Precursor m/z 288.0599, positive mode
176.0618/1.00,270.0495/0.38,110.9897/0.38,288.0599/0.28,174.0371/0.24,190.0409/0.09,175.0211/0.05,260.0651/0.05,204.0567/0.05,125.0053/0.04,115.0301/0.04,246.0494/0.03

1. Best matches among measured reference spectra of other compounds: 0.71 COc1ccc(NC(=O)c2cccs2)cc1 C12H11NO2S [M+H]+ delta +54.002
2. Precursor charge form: [M+H-H2O]+
3. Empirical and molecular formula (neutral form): C14H12FN3O2S
4. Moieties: alcohol; furan; thiophene; pyrimidine; aryl fluoride
5. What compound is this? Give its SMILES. OC(CNc1ncc(F)cn1)c1ccc(-c2cccs2)o1
6. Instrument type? Orbitrap ID-X
7. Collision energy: NCE 20%
